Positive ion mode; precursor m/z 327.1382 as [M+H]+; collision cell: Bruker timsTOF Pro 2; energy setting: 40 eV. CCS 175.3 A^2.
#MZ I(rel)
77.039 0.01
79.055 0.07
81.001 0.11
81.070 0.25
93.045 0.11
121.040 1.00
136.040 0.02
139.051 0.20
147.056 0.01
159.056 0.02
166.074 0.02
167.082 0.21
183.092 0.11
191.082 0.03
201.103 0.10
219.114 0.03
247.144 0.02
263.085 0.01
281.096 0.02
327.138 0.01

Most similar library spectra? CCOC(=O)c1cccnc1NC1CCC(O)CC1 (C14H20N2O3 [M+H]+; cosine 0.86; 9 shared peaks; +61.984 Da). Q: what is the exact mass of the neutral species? 326.1300. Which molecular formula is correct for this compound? C15H22N2O4S. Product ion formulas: 201.103 C12H13N2O+; 183.092 C12H11N2+; 167.082 C8H11N2O2+; 139.051 C6H7N2O2+; 121.040 C6H5N2O+; 93.045 C5H5N2+; 81.070 C6H9+; 81.001 CH5O2S+. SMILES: CCOC(=O)c1cccnc1NC1CCC(S(C)(=O)=O)CC1. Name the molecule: ethyl 2-[(4-methanesulfonylcyclohexyl)amino]pyridine-3-carboxylate.
